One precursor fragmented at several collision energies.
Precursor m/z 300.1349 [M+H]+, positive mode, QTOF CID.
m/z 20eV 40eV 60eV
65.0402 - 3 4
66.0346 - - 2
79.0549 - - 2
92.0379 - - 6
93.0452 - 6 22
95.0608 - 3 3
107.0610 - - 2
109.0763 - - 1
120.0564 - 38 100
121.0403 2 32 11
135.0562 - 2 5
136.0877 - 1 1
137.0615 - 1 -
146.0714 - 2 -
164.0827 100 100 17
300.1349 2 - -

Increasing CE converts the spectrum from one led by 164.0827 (C8H10N3O+) to one led by 120.0564 (C6H6N3+).
Formula	C16H17N3O3
Smiles	COc1ccc2c(c1)OCCN(C(=O)c1ccc(C)nn1)C2
